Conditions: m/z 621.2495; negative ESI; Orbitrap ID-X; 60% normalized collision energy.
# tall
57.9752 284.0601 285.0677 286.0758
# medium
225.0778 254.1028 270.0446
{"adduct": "[M+HCOO]-", "candidate_formulas": "C30H36N6O4S (-1.0 ppm), C21H35F6N8O2P (-2.0 ppm), C32H36F4O5 (+2.4 ppm), C27H49Cl2F2O2PS (-4.0 ppm), C28H38F5N2O3P (-4.7 ppm); 242 CHNOPSFCl formulas within 5 ppm", "formula": "C30H36N6O4S", "name": "IL-15-IN-1", "smiles": "CCOC(=O)c1cccc(NC(=O)CCCCCCCSc2nnc(Cc3nn(C)c(=O)c4ccccc34)n2C)c1"}
